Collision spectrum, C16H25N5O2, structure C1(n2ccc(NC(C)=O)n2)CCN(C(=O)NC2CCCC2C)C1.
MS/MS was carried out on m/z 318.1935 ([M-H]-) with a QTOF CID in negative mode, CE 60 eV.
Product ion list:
strong (>30%): 82.0410
medium (5-30%): 108.0209 124.0512
weak (<5%): 81.0315
CCS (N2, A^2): 176.1
